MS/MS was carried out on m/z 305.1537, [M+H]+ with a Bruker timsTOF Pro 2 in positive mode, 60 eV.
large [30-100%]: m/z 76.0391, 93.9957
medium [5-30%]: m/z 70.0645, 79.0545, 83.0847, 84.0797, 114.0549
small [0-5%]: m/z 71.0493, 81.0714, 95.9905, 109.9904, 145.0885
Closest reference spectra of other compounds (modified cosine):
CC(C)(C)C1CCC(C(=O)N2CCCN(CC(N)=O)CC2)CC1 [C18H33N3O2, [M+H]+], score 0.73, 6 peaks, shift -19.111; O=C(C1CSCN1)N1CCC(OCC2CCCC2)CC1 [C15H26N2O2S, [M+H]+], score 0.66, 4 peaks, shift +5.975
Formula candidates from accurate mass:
C14H20N6S (-1.9 ppm), C13H24N2O4S (+2.5 ppm), C16H21ClN4 (+3.1 ppm), C11H21FN6OS (-5.7 ppm); 29 CHNOPSFCl formulas within 10 ppm
Write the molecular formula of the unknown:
C13H24N2O4S
What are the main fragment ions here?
114.0549 C5H8NO2+, 93.9957 CH4NO2S+, 84.0797 C5H10N+, 83.0847 C6H11+, 79.0545 C6H7+, 76.0391 C2H6NO2+, 70.0645 C4H8N+
Inferred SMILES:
CN(C1CCCCC1)S(=O)(=O)N(CC(=O)O)CC1CC1
